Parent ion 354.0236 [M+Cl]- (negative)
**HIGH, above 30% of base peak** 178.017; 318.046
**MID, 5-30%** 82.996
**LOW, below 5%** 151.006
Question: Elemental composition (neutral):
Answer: C15H14ClN3OS
Question: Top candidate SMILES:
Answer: OC(CCNc1ncnc2ccc(Cl)cc12)c1ccsc1
Question: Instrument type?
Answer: Orbitrap ID-X, MSn scans merged into one pseudo-MS2
Question: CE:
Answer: stepped or merged NCE 15/20/40/60
